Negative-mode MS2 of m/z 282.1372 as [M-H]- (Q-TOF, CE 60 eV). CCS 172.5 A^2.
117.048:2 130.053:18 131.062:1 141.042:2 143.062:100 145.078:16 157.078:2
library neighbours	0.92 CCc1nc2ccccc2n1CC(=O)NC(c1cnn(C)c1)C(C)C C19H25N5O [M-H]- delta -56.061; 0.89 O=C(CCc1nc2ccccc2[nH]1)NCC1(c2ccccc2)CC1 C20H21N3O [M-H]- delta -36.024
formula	C15H17N5O
fragments	145.078 C9H9N2-; 143.062 C9H7N2-; 130.053 C8H6N2-
rdbe	10
smiles	CCc1nc2ccccc2n1CC(=O)Nc1cnn(C)c1
